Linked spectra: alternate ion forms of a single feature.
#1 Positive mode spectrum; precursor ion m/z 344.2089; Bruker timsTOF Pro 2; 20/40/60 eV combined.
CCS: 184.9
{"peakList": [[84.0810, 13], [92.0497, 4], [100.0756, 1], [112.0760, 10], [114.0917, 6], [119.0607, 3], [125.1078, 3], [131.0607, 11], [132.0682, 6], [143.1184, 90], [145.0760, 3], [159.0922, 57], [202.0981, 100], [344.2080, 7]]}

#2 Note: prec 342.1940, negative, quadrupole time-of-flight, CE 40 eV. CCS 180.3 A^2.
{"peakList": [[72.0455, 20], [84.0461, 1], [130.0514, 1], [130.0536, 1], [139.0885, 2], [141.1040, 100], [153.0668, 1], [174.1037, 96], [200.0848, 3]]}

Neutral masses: 343.2016 from 344.2089 as [M+H]+; 343.2013 from 342.1940 as [M-H]-.
{"formula": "C18H25N5O2", "fragments": "from the [M-H]- precursor, 174.1037 C10H12N3-; 141.1040 C7H13N2O-; 72.0455 C3H6NO-", "smiles": "CNC(=O)C1CCCN(C(=O)NCCCc2nc3ccccc3[nH]2)C1"}
